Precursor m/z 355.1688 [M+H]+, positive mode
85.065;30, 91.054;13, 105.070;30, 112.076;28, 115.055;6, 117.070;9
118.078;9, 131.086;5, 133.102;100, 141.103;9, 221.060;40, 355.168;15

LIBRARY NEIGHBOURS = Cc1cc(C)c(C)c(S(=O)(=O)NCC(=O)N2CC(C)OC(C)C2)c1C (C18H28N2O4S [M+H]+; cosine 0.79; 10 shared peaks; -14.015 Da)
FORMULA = C17H26N2O4S
FRAGMENTS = 141.103 C7H13N2O+; 133.102 C10H13+; 117.070 C9H9+; 112.076 C6H10NO+; 85.065 C5H9O+
SMILES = Cc1cc(C)c(C)c(S(=O)(=O)NCC(=O)NCC2CCCO2)c1C
NAME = N-[(oxolan-2-yl)methyl]-2-(2,3,5,6-tetramethylbenzenesulfonamido)acetamide
INSTRUMENT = Bruker timsTOF Pro 2
COLLISION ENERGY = 20/40/60 eV combined
CCS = 185.7
